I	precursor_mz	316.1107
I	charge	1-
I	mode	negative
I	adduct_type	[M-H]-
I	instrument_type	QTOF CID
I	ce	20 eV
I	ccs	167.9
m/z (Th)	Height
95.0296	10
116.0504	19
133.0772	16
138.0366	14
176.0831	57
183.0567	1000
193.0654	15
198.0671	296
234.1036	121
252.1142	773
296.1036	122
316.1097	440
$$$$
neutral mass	317.1176
candidate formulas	C16H16FN3O3 (+1.3 ppm), C11H19F4N3OS (-1.6 ppm), C13H17F2N3O4 (-2.3 ppm), C16H19N3O2S (-5.7 ppm); 50 CHNOPSFCl formulas within 10 ppm
formula	C16H16FN3O3
smiles	O=C(O)c1cn[nH]c1C1CCCCN1C(=O)c1ccccc1F
name	5-[1-(2-fluorobenzoyl)piperidin-2-yl]-1H-pyrazole-4-carboxylic acid
